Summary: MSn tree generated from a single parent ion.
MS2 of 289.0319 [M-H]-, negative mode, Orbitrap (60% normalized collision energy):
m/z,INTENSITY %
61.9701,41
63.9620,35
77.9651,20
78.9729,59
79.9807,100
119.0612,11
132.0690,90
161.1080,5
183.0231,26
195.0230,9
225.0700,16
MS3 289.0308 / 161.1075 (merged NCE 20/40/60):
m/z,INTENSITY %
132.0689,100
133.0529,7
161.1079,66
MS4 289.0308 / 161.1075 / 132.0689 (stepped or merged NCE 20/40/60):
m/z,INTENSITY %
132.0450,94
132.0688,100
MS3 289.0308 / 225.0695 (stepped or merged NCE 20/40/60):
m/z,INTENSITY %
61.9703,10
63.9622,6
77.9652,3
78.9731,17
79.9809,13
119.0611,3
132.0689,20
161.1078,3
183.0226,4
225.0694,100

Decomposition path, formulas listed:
C10H13N2O4S2-, minus O2S gives C10H13N2O2S-
formula	C10H14N2O4S2
name	sultiame
smiles	O=S(N)(=O)c1ccc(N2CCCCS2(=O)=O)cc1
